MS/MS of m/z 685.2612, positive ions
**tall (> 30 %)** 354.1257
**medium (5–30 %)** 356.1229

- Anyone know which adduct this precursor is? [2M+Na]+
- Proposed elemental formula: C17H21N3O2S
- Instrument: Bruker timsTOF Pro 2
- Energy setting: 20 eV
- Collision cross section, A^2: 265.5
